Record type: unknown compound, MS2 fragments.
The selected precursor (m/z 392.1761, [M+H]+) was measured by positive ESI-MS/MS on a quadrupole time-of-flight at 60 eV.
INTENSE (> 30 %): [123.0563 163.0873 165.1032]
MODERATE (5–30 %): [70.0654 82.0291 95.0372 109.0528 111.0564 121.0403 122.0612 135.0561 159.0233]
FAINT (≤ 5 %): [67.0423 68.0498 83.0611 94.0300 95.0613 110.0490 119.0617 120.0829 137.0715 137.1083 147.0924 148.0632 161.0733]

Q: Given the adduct [M+H]+, what is the neutral mass? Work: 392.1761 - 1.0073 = 391.1688 Da.
Accurate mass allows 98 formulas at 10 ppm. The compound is C18H25N5O3S (+2.6 ppm, 9 rings plus double bonds).
The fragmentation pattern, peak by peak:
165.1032 C9H13N2O+, loss of C9H13N3O2S
163.0873 C9H11N2O+, loss of C9H15N3O2S
137.0715 C7H9N2O+, loss of C11H17N3O2S
135.0561 C7H7N2O+, loss of C11H19N3O2S
123.0563 C6H7N2O+, loss of C12H19N3O2S
122.0612 C7H8NO+, loss of C11H18N4O2S
121.0403 C6H5N2O+, loss of C12H21N3O2S
82.0291 C4H4NO+, loss of C14H22N4O2S
70.0654 C4H8N+, loss of C14H18N4O3S; pyrrolinium (proline/pyrrolidine immonium)
Substructure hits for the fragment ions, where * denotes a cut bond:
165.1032 *Oc1cccnc1N1CCCC1
163.0873 *Oc1cccnc1N1CCCC1
82.0291 *OC1CCN(*)C1
70.0654 *N1CCCC1
Formula C18H25N5O3S - structure Cc1cnn(C)c1S(=O)(=O)N1CCC(Oc2cccnc2N2CCCC2)C1.
